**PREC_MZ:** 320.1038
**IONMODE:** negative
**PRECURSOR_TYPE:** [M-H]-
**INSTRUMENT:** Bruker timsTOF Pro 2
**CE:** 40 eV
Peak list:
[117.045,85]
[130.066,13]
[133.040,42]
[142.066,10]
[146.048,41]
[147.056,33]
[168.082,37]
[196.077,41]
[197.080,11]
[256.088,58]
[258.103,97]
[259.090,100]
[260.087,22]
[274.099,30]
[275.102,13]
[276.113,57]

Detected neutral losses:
CO2 (carbon dioxide) to 276.113; CH2O2 (formic acid (or H2O + CO)) to 274.099
State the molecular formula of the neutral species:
C18H15N3O3
Proposed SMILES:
O=C(O)C1Cc2ccccc2CN1C(=O)c1ccc2nccn2c1
Substance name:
2-{imidazo[1,2-a]pyridine-6-carbonyl}-1,2,3,4-tetrahydroisoquinoline-3-carboxylic acid
